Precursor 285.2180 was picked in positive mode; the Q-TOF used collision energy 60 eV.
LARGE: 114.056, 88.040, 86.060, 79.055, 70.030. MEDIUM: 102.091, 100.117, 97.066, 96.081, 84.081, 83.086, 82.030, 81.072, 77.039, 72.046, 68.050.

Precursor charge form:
[M+H]+
What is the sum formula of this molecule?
C15H28N2O3
Identify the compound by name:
3-(2-methylpropyl)-N-[2-(oxolan-2-yl)ethyl]morpholine-4-carboxamide
Give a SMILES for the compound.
CC(C)CC1COCCN1C(=O)NCCC1CCCO1
